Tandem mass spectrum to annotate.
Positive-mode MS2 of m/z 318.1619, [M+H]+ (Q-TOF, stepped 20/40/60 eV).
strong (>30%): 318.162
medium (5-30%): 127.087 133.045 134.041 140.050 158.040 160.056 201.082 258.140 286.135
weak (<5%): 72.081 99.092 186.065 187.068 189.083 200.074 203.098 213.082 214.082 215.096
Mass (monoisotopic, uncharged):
317.1540
Formula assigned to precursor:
C17H21FN3O2+
Major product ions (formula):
286.135 C16H17FN3O+, 258.140 C15H17FN3+, 213.082 C13H10FN2+, 201.082 C12H10FN2+, 160.056 C10H7FN+, 158.040 C10H5FN+, 140.050 C10H6N+, 127.087 C6H11N2O+
m/z 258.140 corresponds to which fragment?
C15H17FN3+
Observed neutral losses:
CH4O (methanol) to 286.135
Which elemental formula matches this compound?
C17H20FN3O2
Equivalents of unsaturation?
9
Which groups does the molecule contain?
lactam; methoxy; aniline nitrogen; benzene ring; pyridine; piperazine; aryl fluoride
Report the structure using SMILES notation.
N1(c2cc(COC)nc3ccc(F)cc23)CCN(CC)C(=O)C1
